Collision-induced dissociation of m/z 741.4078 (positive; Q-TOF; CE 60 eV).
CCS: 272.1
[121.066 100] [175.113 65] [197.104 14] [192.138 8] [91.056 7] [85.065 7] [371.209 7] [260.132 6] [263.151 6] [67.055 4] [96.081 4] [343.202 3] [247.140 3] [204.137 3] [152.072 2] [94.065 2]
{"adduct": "[2M+H]+", "formula": "C20H26N4O3", "smiles": "c1cccc(C2(CNC(=O)c3cn(CC4(C)COC4)nn3)CCC2)c1OC"}
